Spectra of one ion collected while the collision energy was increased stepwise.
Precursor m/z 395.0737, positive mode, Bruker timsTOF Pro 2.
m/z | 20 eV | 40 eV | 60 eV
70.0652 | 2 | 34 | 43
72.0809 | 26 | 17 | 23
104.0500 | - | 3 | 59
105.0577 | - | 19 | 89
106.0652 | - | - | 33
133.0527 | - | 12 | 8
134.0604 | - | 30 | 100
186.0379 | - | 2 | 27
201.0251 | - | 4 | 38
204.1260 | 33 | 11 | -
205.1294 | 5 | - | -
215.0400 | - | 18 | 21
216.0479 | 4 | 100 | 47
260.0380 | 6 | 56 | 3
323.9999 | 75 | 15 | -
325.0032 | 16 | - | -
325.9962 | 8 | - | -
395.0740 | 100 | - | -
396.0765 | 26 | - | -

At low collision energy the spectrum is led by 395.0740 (C17H19N2O5S2+); at high energy, 134.0604 (C8H8NO+) takes over.
Q: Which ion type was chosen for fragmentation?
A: [M+H]+
Q: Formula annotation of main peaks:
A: 323.9999 C13H10NO5S2+; 204.1260 C12H16N2O+; 134.0604 C8H8NO+; 133.0527 C8H7NO+; 106.0652 C7H8N+; 105.0577 C7H7N+; 104.0500 C7H6N+; 72.0809 C4H10N+
Q: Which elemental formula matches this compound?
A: C17H18N2O5S2
Q: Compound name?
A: 4-{[2-methyl-6-(pyrrolidine-1-carbonyl)phenyl]sulfamoyl}thiophene-2-carboxylic acid
Q: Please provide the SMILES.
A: Cc1cccc(C(=O)N2CCCC2)c1NS(=O)(=O)c1csc(C(=O)O)c1
